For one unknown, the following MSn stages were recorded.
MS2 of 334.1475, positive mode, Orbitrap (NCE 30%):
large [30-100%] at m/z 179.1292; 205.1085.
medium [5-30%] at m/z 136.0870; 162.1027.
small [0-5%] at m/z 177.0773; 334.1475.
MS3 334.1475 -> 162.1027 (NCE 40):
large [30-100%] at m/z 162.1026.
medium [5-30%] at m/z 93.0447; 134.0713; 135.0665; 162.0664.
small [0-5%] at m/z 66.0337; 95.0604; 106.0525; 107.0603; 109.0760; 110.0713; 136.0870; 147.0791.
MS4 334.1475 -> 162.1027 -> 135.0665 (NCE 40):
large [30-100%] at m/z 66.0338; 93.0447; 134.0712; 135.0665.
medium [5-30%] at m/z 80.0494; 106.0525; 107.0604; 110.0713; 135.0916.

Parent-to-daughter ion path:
C16H18F2N5O+ -(C7H6F2N2O)-> C9H12N3+
{"adduct": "[M+H]+", "formula": "C16H17F2N5O", "smiles": "Cc1ccc(N2CCN(C(=O)Nc3cc(F)cc(F)c3)CC2)nn1"}
